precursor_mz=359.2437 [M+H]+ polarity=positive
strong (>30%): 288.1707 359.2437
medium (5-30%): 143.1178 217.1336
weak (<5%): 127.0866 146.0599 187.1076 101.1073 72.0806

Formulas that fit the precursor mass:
C20H30N4O2 (-1.3 ppm), C11H32FN8O2P (-1.6 ppm), C13H27FN10O (+3.0 ppm); 13 CHNOPSFCl formulas within 5 ppm
Assigned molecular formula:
C20H30N4O2
Which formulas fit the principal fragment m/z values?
288.1707 C16H22N3O2+; 217.1336 C13H17N2O+; 146.0599 C9H8NO+; 143.1178 C7H15N2O+; 127.0866 C6H11N2O+
Deduced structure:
CC(=O)N1CCCN(C(=O)NCC(c2ccccc2)N2CCCC2)CC1
Instrument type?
Orbitrap ID-X
CE:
20% (normalized)
